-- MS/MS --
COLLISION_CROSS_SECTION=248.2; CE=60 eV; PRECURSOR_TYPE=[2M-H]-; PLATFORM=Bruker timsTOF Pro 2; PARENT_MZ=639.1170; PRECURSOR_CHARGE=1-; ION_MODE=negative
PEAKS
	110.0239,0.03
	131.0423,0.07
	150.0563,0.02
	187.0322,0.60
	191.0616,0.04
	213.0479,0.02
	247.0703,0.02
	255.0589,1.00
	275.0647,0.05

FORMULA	C12H11F3N2O5
SMILES	O=C(O)c1ccc(C(=O)NC2CCN(CC(F)(F)F)C2=O)o1
